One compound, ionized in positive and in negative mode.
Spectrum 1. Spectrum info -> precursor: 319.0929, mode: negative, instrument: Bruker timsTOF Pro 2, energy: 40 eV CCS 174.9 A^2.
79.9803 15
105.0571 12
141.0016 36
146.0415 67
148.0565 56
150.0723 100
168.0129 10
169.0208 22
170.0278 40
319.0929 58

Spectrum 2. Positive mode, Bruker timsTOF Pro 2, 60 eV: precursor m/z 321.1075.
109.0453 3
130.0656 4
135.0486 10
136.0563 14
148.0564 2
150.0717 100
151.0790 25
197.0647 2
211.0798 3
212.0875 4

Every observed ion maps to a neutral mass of 320.1002 from 319.0929 as [M-H]-, 320.1002 from 321.1075 as [M+H]+.
1. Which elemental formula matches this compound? C16H17FN2O2S
2. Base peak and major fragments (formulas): from the [M+H]+ precursor, 212.0875 C14H11FN+; 150.0717 C9H9FN+; 136.0563 C8H7FN+; 130.0656 C9H8N+; 109.0453 C7H6F+
3. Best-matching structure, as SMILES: O=S(N)(=O)c1ccccc1CN1CCCc2cc(F)ccc21
4. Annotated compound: 2-[(6-fluoro-1,2,3,4-tetrahydroquinolin-1-yl)methyl]benzene-1-sulfonamide
